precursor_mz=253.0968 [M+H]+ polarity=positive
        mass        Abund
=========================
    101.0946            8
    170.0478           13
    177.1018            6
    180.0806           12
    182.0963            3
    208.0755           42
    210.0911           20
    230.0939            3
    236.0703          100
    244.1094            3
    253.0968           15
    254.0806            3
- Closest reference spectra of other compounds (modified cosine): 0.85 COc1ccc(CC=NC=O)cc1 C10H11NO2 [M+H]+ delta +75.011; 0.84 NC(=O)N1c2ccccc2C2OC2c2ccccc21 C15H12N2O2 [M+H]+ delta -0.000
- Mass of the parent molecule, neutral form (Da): 252.0899
- Which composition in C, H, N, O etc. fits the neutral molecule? C15H12N2O2
- Assign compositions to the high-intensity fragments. 236.0703 C15H10NO2+; 210.0911 C14H12NO+; 208.0755 C14H10NO+
- Assign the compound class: Benzazepines / Dibenzazepines
- SMILES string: C(N)(=O)N1c2ccccc2CC(=O)c2ccccc21
- Library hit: Oxcarbazepine
- Instrument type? Orbitrap ID-X
- Energy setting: NCE 20
